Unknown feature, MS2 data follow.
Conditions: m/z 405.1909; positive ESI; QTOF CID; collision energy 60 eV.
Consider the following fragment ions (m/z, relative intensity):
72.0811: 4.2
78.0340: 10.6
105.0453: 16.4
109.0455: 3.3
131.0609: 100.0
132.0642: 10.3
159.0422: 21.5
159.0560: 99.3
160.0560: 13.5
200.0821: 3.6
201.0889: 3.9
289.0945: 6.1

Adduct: [M+H]+
Formula: C21H23F3N4O
Smiles: C(CN(Cc1ccc(C(F)(F)F)cc1)C(=O)Cc1cn2ccccc2n1)N(C)C
